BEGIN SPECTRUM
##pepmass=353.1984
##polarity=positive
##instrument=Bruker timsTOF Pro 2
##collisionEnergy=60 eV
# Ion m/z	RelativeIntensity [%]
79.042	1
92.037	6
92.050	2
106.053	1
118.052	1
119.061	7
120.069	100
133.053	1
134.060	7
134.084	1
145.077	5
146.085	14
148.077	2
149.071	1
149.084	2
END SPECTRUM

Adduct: [M+H]+
Neutral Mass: 352.1899
Precursor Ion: C20H25N4O2+
Formula: C20H24N4O2
Groups: amide, methoxy, tertiary amine, aniline nitrogen, benzene ring, pyridine, piperazine
Smiles: c12ccc(OC)cc1CCN2C(=O)c1ccnc(N2CCN(C)CC2)c1
